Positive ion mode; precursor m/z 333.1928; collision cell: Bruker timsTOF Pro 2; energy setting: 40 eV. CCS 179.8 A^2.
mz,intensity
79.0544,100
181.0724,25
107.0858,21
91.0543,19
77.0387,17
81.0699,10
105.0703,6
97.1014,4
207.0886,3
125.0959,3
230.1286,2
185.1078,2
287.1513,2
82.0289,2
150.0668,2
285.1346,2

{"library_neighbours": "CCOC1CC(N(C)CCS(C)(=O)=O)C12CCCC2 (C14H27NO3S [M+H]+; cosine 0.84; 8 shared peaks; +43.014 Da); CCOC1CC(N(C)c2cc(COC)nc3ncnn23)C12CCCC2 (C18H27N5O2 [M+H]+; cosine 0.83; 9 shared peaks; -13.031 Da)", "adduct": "[M+H]+", "formula": "C17H24N4O3", "smiles": "CCOC1CC(Nc2c(C#N)c(=O)n(C)c(=O)n2C)C12CCCC2"}
